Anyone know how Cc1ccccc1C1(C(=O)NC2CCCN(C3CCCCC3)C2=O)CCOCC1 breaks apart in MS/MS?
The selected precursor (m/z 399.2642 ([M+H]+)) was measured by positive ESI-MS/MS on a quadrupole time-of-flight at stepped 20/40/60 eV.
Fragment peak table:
intense: 399.265
moderate: 105.070, 117.070, 119.086, 131.086, 142.078, 145.102, 157.102, 175.112, 197.166, 207.150, 381.255
CCS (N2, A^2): 200.7
